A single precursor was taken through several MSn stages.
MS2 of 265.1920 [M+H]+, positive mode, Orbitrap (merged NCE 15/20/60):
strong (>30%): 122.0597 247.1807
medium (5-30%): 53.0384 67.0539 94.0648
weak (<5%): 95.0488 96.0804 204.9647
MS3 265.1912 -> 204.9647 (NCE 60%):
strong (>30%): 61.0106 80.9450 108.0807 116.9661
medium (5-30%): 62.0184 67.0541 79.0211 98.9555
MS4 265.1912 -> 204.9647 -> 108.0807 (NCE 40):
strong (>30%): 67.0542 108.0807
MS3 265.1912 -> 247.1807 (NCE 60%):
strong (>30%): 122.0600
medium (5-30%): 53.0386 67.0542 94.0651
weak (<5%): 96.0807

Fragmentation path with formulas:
C15H25N2O2+ -(H2O)-> C15H23N2O+
{"formula": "C15H24N2O2", "smiles": "Cc1ccc(C(=O)NCC2(O)CCCCCC2)n1C"}
